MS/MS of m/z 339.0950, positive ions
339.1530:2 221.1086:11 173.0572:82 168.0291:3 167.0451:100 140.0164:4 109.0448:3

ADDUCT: [M+H]+
FORMULA: C16H13F3N2O3
PRECURSOR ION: C16H14F3N2O3+
SMILES: O=C(O)c1ccc(C(=O)NC(CC(F)(F)F)c2ccccc2)nc1
INSTRUMENT: Orbitrap ID-X
COLLISION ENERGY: NCE 15
